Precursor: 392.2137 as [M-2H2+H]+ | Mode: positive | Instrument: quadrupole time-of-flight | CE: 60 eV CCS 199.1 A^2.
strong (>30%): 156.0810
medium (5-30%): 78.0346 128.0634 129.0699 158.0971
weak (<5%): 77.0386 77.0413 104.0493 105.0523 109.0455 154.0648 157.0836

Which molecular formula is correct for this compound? C24H30FN3O
Key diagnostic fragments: 109.0455 = fluorobenzyl, 77.0386 = phenyl
Groups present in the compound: amide, tertiary amine, aniline nitrogen, benzene ring, pyrrolidine, aryl fluoride
Give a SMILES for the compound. c1cc(F)ccc1CC1CCCN1CC(=O)NCC1CCN(c2ccccc2)C1
